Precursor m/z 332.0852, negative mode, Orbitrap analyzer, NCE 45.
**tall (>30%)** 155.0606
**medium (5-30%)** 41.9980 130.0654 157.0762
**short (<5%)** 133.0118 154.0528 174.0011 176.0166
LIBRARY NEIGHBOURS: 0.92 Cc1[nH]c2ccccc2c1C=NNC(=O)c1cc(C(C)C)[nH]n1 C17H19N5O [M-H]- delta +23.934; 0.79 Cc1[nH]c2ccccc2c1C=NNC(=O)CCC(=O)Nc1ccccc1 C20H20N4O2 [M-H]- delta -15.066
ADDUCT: [M-H]-
FORMULA: C19H15N3OS
FRAGMENTS: 176.0166 C9H6NOS-, 157.0762 C10H9N2-, 155.0606 C10H7N2-, 154.0528 C10H6N2-, 130.0654 C9H8N-, 41.9980 CNO-
SMILES: Cc1[nH]c2ccccc2c1C=NNC(=O)c1csc2ccccc12
NAME: N'-[(2-methyl-1H-indol-3-yl)methylene]-1-benzothiophene-3-carbohydrazide
